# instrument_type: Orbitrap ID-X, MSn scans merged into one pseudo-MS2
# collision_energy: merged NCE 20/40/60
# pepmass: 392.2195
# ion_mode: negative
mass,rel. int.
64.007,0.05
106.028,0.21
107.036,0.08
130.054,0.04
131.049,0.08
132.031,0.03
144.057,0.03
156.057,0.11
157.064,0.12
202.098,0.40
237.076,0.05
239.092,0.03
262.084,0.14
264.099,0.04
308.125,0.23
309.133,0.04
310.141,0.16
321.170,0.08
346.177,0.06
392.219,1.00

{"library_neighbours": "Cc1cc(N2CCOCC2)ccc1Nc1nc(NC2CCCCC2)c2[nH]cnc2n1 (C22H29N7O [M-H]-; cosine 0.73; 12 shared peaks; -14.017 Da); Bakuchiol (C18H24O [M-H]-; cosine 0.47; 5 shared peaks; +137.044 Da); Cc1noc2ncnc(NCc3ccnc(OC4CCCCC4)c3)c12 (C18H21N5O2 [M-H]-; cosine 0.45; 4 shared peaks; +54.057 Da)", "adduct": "[M-H]-", "formula": "C21H27N7O", "fragments": "346.177 C19H20N7-, 310.141 C15H16N7O-, 308.125 C15H14N7O-, 262.084 C13H8N7-, 130.054 C8H6N2-", "class": "Morpholines", "groups": "aniline nitrogen; benzene ring; morpholine; imidazole; pyrimidine", "name": "Reversine", "smiles": "c1nc2nc(Nc3ccc(N4CCOCC4)cc3)nc(NC3CCCCC3)c2[nH]1"}
